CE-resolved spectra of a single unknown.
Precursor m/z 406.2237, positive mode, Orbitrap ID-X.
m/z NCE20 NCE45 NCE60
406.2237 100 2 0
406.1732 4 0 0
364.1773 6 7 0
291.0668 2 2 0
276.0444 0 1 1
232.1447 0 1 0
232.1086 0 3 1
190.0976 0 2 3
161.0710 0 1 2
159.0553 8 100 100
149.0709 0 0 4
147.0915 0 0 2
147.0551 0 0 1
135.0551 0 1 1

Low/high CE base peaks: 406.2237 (C23H28N5O2+) / 159.0553 (C9H7N2O+).
adduct: [M+H]+
fragments: 159.0553 C9H7N2O+
formula: C23H27N5O2
class: N-acylpiperidines
smiles: Cc1nc2ccc(C(=O)N3CCC4(CC3)CC(=O)c3c(cnn3C(C)C)C4)cc2[nH]1
